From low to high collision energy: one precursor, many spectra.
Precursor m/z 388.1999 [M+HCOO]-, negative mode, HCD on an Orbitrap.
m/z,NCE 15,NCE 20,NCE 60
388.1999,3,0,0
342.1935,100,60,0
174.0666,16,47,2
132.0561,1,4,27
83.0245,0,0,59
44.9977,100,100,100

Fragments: 342.1935 C18H24N5O2-, 174.0666 C9H8N3O-, 132.0561 C7H6N3-, 83.0245 C3H3N2O-
Formula: C18H25N5O2
Smiles: Cc1nc(-c2cccc(NC(=O)NCCC3CCN(C)CC3)c2)no1
